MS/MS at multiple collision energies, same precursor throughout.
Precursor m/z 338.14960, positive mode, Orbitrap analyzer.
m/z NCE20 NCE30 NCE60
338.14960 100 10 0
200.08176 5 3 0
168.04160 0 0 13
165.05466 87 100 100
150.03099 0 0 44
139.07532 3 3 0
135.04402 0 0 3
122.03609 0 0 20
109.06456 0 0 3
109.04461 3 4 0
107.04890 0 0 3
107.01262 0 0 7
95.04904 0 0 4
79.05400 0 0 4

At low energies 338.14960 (C19H20N3O3+) dominates the spectrum; 165.05466 (C9H9O3+) does so at high energies.
Adduct:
[M+H]+
Annotate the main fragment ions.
165.05466 C9H9O3+, 150.03099 C8H6O3+, 122.03609 C7H6O2+
Formula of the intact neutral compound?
C19H19N3O3
Enter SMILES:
COc1cccc(OC)c1C(=O)Nc1cnn(-c2ccccc2)c1C
